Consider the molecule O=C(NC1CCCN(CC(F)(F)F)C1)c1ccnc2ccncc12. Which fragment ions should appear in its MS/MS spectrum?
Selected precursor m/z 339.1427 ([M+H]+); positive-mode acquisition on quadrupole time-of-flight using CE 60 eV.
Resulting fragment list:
5-30%: 75.0239,78.0347,82.0659,83.0111,92.0311,104.0497,112.0374,124.0375,156.0562,157.0405,159.0563,164.0691 | 30-100%: 102.0344,110.0217,129.0453,131.0610,138.0531,152.0687,166.0843,174.0669
Ion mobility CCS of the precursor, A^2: 176.0
